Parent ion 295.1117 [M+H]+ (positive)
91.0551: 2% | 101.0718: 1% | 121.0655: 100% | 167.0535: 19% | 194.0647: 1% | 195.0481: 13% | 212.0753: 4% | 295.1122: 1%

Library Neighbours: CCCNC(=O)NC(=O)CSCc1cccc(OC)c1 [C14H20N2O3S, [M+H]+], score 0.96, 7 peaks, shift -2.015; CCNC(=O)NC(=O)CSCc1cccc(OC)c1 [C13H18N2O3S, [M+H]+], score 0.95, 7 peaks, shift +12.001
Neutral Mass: 294.1038
Candidate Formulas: C14H15F5O (+0.4 ppm), C14H18N2O3S (+2.1 ppm), C12H23O4PS (-3.5 ppm), C13H23ClO3S (-4.1 ppm), C13H21Cl2FN2 (-7.3 ppm); 37 CHNOPSFCl formulas within 10 ppm
Formula: C14H18N2O3S
Precursor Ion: C14H19N2O3S+
Fragments: 212.0753 C10H14NO2S+, 195.0481 C10H11O2S+, 167.0535 C9H11OS+, 121.0655 C8H9O+
Groups: amide, imide, methoxy, urea, thioether, benzene ring
Smiles: C=CCNC(=O)NC(=O)CSCc1cccc(OC)c1
Instrument: Bruker timsTOF Pro 2
Collision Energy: 20 eV
Ccs: 159.7
